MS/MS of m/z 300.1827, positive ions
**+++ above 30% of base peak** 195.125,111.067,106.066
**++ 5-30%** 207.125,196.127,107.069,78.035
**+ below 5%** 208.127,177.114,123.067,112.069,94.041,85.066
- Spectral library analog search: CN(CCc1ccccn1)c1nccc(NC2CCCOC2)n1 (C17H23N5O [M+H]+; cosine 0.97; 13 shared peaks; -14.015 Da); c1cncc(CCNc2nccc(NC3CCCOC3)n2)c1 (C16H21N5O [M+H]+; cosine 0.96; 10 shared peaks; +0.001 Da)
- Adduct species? [M+H]+
- Predicted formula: C16H21N5O
- Candidate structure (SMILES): n1ccc(NC2CCCOC2)nc1NCCc1ccccn1
- What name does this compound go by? N4-(oxan-3-yl)-N2-[2-(pyridin-2-yl)ethyl]pyrimidine-2,4-diamine
- Instrument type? Bruker timsTOF Pro 2
- Energy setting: 40 eV
- Collision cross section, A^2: 175.0
